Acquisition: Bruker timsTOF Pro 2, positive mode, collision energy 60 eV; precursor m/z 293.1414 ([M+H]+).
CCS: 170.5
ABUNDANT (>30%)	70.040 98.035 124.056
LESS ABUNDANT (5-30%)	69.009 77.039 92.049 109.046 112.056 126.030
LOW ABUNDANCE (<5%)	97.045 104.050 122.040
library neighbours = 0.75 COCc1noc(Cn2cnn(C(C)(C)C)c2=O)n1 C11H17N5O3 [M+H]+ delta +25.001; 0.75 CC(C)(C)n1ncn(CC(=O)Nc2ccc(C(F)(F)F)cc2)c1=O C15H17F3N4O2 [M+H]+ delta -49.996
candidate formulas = C6H19ClF2N8O (+1.0 ppm), C14H17FN4O2 (+1.9 ppm), C9H17F5N4O (+6.4 ppm); 22 CHNOPSFCl formulas within 10 ppm
formula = C14H17FN4O2
fragments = 126.030 C4H4N3O2+; 124.056 C7H7FN+; 109.046 C7H6F+; 98.035 C3H4N3O+; 92.049 C6H6N+; 77.039 C6H5+; 70.040 C2H4N3+; 69.009 C2HN2O+
smiles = CC(C)(C)n1ncn(CC(=O)Nc2ccccc2F)c1=O
